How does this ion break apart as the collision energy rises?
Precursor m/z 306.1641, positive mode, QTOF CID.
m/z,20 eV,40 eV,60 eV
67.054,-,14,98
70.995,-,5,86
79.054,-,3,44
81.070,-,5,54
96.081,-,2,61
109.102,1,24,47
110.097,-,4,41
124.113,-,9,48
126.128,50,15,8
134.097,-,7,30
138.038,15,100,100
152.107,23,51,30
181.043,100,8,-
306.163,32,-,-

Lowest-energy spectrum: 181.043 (C8H9N2OS+) on top. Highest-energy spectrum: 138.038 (C7H8NS+) on top.
Q: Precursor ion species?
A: [M+H]+
Q: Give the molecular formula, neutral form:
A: C16H23N3OS
Q: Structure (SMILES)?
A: O=C(NCc1csc(C2CC2)n1)N1CCCC2CCCC21
Q: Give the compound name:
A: N-[(2-cyclopropyl-1,3-thiazol-4-yl)methyl]-octahydro-1H-cyclopenta[b]pyridine-1-carboxamide
